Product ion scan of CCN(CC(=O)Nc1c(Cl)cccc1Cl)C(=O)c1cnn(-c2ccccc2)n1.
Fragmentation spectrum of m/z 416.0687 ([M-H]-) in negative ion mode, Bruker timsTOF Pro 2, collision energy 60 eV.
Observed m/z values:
large: 117.046 92.050 159.972
medium: 136.052 107.012
small: 161.069 108.021 200.069
CCS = 196.8
